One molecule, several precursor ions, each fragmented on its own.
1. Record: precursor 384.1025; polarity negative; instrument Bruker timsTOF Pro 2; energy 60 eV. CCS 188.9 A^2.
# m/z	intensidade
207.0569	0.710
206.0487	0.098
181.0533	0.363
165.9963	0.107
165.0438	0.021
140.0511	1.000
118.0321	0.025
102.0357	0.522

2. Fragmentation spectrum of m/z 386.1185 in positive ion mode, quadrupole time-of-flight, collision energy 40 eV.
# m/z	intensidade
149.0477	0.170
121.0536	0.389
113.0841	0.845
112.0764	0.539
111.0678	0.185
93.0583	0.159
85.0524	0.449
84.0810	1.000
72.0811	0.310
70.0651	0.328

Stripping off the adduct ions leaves 385.1098 from 384.1025 as [M-H]-, 385.1112 from 386.1185 as [M+H]+.
1. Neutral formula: C19H19N3O4S
2. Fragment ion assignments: from the [M+H]+ precursor, 121.0536 C7H7NO+; 113.0841 C6H11NO+; 112.0764 C6H10NO+; 85.0524 C4H7NO+; 84.0810 C5H10N+
3. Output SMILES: N#Cc1cccc(S(=O)(=O)Nc2cccc(OCC(=O)N3CCCC3)c2)c1
4. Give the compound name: 3-cyano-N-{3-[2-oxo-2-(pyrrolidin-1-yl)ethoxy]phenyl}benzene-1-sulfonamide
